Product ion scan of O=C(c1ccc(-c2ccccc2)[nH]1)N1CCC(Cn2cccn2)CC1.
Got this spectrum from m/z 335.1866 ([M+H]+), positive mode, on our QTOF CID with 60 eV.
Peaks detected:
# +++ > 30 %
98.097 [C6H12N+] 115.055 170.061 [C11H8NO+]
# ++ 5–30 %
142.066 [C10H8N+]
Collision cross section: 183.2
